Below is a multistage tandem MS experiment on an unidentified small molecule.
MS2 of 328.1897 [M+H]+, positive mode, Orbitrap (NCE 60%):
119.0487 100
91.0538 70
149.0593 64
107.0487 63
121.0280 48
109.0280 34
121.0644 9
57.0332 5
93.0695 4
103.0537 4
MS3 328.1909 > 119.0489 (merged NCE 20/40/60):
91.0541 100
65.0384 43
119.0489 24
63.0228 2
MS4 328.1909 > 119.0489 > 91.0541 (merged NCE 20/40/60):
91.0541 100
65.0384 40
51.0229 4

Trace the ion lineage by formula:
C20H26NO3+ -(C12H19NO2)-> C8H7O+ -(CO)-> C7H7+
Q: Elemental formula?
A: C20H25NO3
Q: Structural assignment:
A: CC(C)(C)NCc1ccc(OCC2COc3ccccc3O2)cc1
Q: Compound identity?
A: N-(tert-butyl)-N-[4-(2,3-dihydro-1,4-benzodioxin-2-ylmethoxy)benzyl]amine
